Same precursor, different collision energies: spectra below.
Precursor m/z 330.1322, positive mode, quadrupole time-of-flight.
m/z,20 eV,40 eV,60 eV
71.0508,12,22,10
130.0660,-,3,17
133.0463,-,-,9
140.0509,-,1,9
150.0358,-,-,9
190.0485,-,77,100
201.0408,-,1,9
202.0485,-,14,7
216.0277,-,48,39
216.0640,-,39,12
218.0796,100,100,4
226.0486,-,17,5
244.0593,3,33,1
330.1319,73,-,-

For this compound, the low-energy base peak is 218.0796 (C10H11F3NO+) and the high-energy base peak is 190.0485 (C8H7F3NO+).
Adduct	[M+H]+
Fragments	244.0593 C11H9F3NO2+, 226.0486 C11H7F3NO+, 218.0796 C10H11F3NO+, 216.0640 C10H9F3NO+, 216.0277 C9H5F3NO2+, 202.0485 C9H7F3NO+, 190.0485 C8H7F3NO+, 71.0508 C4H7O+
Formula	C16H18F3NO3
Smiles	O=C(CC1CCCO1)N1CCCc2cc(OC(F)(F)F)ccc21
